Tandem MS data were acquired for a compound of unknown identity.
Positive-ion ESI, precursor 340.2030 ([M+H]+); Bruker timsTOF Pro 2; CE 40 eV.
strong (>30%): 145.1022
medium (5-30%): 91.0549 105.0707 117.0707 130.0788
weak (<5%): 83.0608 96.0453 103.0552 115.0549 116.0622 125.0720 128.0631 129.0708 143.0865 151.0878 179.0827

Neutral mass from [M+H]+: 340.2030 - 1.0073 = 339.1957 Da.
Mass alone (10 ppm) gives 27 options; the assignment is C20H25N3O2, error +3.1 ppm, RDBE 10.
Explained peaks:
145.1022 C11H13+, loss of C9H13N3O2
143.0865 C11H11+, loss of C9H15N3O2
130.0788 C10H10+, loss of C10H16N3O2
117.0707 C9H9+, loss of C11H17N3O2
105.0707 C8H9+, loss of C12H17N3O2
91.0549 C7H7+, loss of C13H19N3O2; benzyl/tropylium
83.0608 C4H7N2+, loss of C16H19NO2
Here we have 4-(3-cyclopropyl-1,2,4-oxadiazol-5-yl)-N-{6,7,8,9-tetrahydro-5H-benzo[7]annulen-5-yl}butanamide, C20H25N3O2, whose SMILES is O=C(CCCc1nc(C2CC2)no1)NC1CCCCc2ccccc21.
